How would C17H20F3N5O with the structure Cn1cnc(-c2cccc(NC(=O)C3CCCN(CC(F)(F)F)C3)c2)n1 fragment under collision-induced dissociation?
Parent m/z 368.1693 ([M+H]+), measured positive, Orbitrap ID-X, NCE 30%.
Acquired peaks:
High [above 30% of base peak]: 166.083 [C7H11F3N+],175.098 [C9H11N4+]
Mid [5-30%]: 194.078 [C8H11F3NO+]
